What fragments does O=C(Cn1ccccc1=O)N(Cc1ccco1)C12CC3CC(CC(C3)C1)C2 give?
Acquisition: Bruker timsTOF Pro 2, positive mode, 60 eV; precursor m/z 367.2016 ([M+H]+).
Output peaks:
strong (>30%): 135.117 [C10H15+]
medium (5-30%): 77.039 79.055 [C6H7+] 81.034 [C5H5O+] 91.055 93.071 [C7H9+] 107.086 [C8H11+] 215.144 [C15H19O+]
